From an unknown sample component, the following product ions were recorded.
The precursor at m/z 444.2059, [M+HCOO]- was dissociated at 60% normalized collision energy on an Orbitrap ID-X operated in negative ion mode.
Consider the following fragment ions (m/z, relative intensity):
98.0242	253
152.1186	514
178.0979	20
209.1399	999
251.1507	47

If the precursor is [M+HCOO]-, then M = 444.2059 - 44.9982 = 399.2077 Da.
Taking C21H26FN5O2 from the 31 candidates at 5 ppm (+1.6 ppm error, RDBE 11).
The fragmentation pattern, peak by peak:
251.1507 C12H19N4O2-, loss of C10H8FNO2
209.1399 C10H17N4O-, loss of C12H10FNO3
152.1186 C8H14N3-, loss of C14H13FN2O4
98.0242 C4H4NO2-, loss of C18H23FN4O2
Which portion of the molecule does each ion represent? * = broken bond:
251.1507 *C(NC(C)=O)C(=O)Nc1cc(CC(C)(C)C)[nH]n1
209.1399 *NC(*)C(=O)Nc1cc(CC(C)(C)C)[nH]n1
152.1186 *Nc1cc(CC(C)(C)C)[nH]n1
98.0242 *C(=O)C(*)NC(C)=O
Best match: N-[3-(2,2-dimethylpropyl)-1H-pyrazol-5-yl]-2-acetamido-3-(6-fluoro-1H-indol-3-yl)propanamide (C21H26FN5O2), SMILES CC(=O)NC(Cc1c[nH]c2cc(F)ccc12)C(=O)Nc1cc(CC(C)(C)C)[nH]n1
